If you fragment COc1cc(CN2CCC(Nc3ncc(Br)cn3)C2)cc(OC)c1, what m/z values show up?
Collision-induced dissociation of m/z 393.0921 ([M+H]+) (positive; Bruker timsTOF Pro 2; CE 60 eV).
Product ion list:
# HIGH (>30%)
151.0761 [C9H11O2+] 91.0544 [C7H7+] 77.0387 [C6H5+] 121.0654 [C8H9O+]
# MID (5-30%)
108.0573 [C5H6N3+] 78.0461 [C6H6+] 136.0524 79.0540 [C6H7+] 106.0413 [C5H4N3+] 123.0809 [C8H11O+]
# LOW (<5%)
65.0385 [C5H5+] 93.0700 [C7H9+] 107.0495 [C7H7O+]
